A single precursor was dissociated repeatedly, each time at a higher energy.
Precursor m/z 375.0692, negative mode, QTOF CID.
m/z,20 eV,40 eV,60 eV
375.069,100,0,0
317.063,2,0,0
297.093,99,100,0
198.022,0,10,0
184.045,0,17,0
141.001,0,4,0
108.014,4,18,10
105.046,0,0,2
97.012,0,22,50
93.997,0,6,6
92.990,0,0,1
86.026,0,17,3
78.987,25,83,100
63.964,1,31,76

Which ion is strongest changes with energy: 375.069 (C14H19N2O6S2-) at the low end, 78.987 (CH3O2S-) at the high end.
Question: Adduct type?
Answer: [M-H]-
Question: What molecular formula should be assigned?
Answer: C14H20N2O6S2
Question: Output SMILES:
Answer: c1cc(C)sc1C(=O)N1CCOC(CN(CC(=O)O)S(C)(=O)=O)C1
